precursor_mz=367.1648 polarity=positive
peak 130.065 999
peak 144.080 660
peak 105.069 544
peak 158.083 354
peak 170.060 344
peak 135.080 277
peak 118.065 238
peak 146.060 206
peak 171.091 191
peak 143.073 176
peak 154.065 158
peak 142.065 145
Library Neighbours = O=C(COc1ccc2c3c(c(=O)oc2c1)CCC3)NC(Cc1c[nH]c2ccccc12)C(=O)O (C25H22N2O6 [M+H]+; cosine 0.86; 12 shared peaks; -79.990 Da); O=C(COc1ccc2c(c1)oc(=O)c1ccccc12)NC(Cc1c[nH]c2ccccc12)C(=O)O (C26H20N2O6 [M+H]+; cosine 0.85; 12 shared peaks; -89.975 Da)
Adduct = [M+H]+
Formula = C21H22N2O4
Groups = carboxylic acid; amide; benzene ring; indole
Name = 2-[2-(2,5-dimethylphenoxy)acetamido]-3-(1H-indol-3-yl)propanoicacid
Smiles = Cc1ccc(C)c(OCC(=O)NC(Cc2c[nH]c3ccccc23)C(=O)O)c1
Instrument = Orbitrap ID-X
Collision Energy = NCE 60
